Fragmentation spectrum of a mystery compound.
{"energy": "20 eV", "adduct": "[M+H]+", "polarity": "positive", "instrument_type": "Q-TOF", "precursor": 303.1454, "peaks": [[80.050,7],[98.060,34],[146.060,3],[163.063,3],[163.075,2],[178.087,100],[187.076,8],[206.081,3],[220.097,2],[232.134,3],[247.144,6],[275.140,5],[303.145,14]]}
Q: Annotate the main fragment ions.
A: 178.087 C10H12NO2+; 146.060 C9H8NO+
Q: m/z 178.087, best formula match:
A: C10H12NO2+
Q: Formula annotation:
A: C15H18N4O3
Q: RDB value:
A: 9
Q: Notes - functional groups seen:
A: amide; phenol; methoxy; benzene ring
Q: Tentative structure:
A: CCn1cc(C(=O)N2CCc3cc(O)c(OC)cc3C2)nn1
